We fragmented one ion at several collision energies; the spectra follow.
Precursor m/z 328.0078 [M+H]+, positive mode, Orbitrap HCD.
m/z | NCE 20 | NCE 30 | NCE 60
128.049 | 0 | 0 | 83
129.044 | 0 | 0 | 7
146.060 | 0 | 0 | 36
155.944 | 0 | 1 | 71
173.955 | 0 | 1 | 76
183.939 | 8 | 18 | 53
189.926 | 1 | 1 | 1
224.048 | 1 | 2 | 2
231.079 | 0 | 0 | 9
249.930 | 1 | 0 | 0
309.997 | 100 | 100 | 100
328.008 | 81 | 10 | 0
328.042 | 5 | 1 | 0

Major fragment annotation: 309.997 C15H9BrN3+, 183.939 C6H3BrNO+, 155.944 C5H3BrN+, 128.049 C9H6N+. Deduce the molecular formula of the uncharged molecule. C15H10BrN3O. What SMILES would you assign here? c12cccnc1c(NC(=O)c1cncc(Br)c1)ccc2.
